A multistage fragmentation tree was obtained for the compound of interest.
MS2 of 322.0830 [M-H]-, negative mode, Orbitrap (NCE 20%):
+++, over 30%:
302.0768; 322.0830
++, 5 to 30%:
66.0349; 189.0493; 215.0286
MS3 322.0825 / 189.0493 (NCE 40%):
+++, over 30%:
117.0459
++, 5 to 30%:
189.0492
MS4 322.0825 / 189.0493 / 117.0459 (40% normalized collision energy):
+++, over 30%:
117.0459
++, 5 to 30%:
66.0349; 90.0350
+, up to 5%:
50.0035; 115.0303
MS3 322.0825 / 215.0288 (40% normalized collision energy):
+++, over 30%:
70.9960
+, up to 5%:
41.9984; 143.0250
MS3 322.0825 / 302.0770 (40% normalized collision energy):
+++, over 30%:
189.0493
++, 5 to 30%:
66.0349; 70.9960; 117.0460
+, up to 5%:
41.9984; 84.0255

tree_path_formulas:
C15H14F2N3OS-, minus C5H5F2NO gives C10H9N2S-, minus C3H4S gives C7H5N2-
C15H14F2N3OS-, minus C4H7F2N gives C11H7N2OS-
C15H14F2N3OS-, minus FH gives C15H13FN3OS-
1. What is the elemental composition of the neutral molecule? C15H15F2N3OS
2. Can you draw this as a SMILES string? Cc1csc(-c2ccc(NC(=O)N3CCC(F)(F)C3)cc2)n1
3. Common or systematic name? 3,3-difluoro-N-[4-(4-methyl-1,3-thiazol-2-yl)phenyl]pyrrolidine-1-carboxamide
